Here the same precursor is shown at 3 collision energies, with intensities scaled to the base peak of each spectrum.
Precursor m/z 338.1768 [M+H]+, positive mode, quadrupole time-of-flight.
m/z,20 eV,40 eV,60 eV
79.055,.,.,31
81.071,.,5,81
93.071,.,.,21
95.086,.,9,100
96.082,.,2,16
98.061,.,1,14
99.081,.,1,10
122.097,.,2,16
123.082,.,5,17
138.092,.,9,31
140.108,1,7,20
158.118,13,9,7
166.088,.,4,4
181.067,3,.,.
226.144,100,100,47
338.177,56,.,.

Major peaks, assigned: 158.118 C8H16NO2+; 140.108 C8H14NO+; 99.081 C6H11O+; 98.061 C5H8NO+; 96.082 C6H10N+; 95.086 C7H11+; 81.071 C6H9+. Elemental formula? C18H24FNO4. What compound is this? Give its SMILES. O=C(O)CCC1CCN(C(=O)CCCOc2ccc(F)cc2)CC1.
